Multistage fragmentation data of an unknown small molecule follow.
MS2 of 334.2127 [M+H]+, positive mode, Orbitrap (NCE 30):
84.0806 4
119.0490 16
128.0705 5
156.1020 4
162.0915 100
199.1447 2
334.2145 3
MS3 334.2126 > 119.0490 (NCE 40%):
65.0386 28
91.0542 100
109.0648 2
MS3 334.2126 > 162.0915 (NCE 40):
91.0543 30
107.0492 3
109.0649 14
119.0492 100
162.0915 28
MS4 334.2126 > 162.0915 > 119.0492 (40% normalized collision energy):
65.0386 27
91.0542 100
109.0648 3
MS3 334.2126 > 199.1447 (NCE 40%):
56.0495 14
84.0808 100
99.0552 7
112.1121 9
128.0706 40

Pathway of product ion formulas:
C18H28N3O3+ -(C10H21N3O2)-> C8H7O+
C18H28N3O3+ -(C8H16N2O2)-> C10H12NO+ -(C2H5N)-> C8H7O+
C18H28N3O3+ -(C8H9NO)-> C10H19N2O2+
Q: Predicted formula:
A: C18H27N3O3
Q: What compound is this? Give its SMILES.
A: CCOC(=O)N1CCC(NCCNC(=O)c2ccccc2C)CC1
